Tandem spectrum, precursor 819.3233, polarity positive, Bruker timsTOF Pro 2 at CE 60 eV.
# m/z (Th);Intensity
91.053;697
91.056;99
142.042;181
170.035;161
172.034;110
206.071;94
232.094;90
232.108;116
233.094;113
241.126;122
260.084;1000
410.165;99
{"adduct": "[2M+H]+", "formula": "C21H23N5O2S", "fragments": "142.042 C5H8N3S+, 91.053 C7H7+", "rdbe": "13", "smiles": "CC(=O)Nc1ccc(NC(=O)C(C)Sc2nnc(C)n2Cc2ccccc2)cc1", "name": "2-[(4-benzyl-5-methyl-4H-1,2,4-triazol-3-yl)sulfanyl]-N-(4-acetamidophenyl)propanamide"}
